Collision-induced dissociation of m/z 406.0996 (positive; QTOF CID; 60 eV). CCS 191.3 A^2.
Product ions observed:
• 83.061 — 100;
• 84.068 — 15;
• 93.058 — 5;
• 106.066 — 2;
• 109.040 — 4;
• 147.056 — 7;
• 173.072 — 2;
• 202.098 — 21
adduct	[M+H]+
neutral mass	405.0914
precursor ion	C19H21ClN3O3S+
fragments	202.098 C11H12N3O+; 84.068 C4H8N2+; 83.061 C4H7N2+
formula	C19H20ClN3O3S
rdbe	11
groups	aniline nitrogen; sulfonamide; benzene ring; pyrazole; aryl chloride
name	4-chloro-N-(1,5-dimethyl-3-oxo-2-phenyl-2,3-dihydro-1H-pyrazol-4-yl)-2,5-dimethylbenzene-1-sulfonamide
smiles	c1ccc(-n2c(=O)c(NS(=O)(=O)c3cc(C)c(Cl)cc3C)c(C)n2C)cc1
